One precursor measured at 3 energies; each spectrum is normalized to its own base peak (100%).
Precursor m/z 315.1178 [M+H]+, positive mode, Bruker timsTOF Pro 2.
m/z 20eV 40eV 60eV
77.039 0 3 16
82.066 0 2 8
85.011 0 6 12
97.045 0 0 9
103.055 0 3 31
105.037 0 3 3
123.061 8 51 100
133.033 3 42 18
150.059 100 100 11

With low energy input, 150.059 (C5H12NO2S+) is the prominent product ion; with high energy input, 123.061 (C8H8F+) is.
Q: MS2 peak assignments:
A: 150.059 C5H12NO2S+, 133.033 C5H9O2S+, 123.061 C8H8F+, 103.055 C8H7+, 85.011 C4H5S+
Q: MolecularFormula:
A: C14H19FN2O3S
Q: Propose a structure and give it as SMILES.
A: N(Cc1ccc(C)c(F)c1)C(=O)NCC1CCCS1(=O)=O
Q: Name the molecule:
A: 3-[(1,1-dioxo-1lambda6-thiolan-2-yl)methyl]-1-[(3-fluoro-4-methylphenyl)methyl]urea
